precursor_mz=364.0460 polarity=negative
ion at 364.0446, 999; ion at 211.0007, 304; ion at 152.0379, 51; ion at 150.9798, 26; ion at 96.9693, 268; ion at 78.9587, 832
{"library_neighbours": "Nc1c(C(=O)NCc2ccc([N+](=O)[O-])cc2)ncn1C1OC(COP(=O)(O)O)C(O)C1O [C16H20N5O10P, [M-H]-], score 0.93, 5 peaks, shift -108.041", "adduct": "[M-H]-", "neutral_mass": "365.0537", "candidate_formulas": "C10H13FN5O7P (-1.1 ppm), C12H20Cl2F2NO3P (+1.9 ppm), C13H17Cl2N3O5 (-3.4 ppm), C8H12F5N7S2 (+4.7 ppm); 66 CHNOPSFCl formulas within 5 ppm", "formula": "C10H13FN5O7P", "fragments": "152.0379 C5H3FN5-; 96.9693 H2O4P-; 78.9587 O3P-", "smiles": "C1(n2cnc3c(N)nc(F)nc32)OC(COP(=O)(O)O)C(O)C1O", "name": "fludarabine phosphate", "instrument": "Orbitrap ID-X", "collision_energy": "NCE 20%"}
